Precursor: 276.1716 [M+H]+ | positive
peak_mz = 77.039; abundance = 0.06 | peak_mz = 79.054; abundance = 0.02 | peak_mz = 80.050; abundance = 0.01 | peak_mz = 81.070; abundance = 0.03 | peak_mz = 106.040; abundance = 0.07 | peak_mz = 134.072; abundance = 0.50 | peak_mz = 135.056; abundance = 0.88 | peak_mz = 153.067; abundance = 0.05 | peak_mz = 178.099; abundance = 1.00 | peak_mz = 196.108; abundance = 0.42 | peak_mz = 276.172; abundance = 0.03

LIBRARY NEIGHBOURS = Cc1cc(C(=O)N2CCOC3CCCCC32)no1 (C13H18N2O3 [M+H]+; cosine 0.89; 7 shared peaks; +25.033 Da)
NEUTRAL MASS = 275.1634
CANDIDATE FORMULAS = C12H22FN3O3 (-0.7 ppm), C14H26ClNO2 (-3.2 ppm), C15H21N3O2 (+3.4 ppm), C12H25N3O2S (-8.8 ppm), C8H18FN9O (+9.0 ppm); 10 CHNOPSFCl formulas within 10 ppm
FORMULA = C15H21N3O2
PRECURSOR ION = C15H22N3O2+
FRAGMENTS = 196.108 C9H14N3O2+, 178.099 C9H12N3O+, 135.056 C7H7N2O+, 134.072 C7H8N3+, 106.040 C5H4N3+
SMILES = O=C(c1n[nH]c2c1CCC2)N1CCOCC12CCCC2
NAME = 6-{1H,4H,5H,6H-cyclopenta[c]pyrazole-3-carbonyl}-9-oxa-6-azaspiro[4.5]decane
INSTRUMENT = Bruker timsTOF Pro 2
COLLISION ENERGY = stepped 20/40/60 eV
CCS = 163.9
